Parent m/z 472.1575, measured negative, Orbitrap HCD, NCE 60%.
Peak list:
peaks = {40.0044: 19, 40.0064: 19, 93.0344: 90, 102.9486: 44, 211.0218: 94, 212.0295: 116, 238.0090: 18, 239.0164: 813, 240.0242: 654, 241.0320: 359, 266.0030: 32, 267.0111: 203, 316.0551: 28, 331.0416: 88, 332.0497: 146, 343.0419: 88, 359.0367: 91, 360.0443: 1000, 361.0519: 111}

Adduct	[M-H]-
Precursor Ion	C28H26NO4S-
Fragments	343.0419 C21H11O3S-, 267.0111 C15H7O3S-, 241.0320 C14H9O2S-, 240.0242 C14H8O2S-, 239.0164 C14H7O2S-, 212.0295 C13H8OS-, 211.0218 C13H7OS-, 93.0344 C6H5O-
Formula	C28H27NO4S
Rdbe	16
Name	raloxifene
Smiles	c1cc(OCCN2CCCCC2)ccc1C(=O)c1c(-c2ccc(O)cc2)sc2cc(O)ccc12
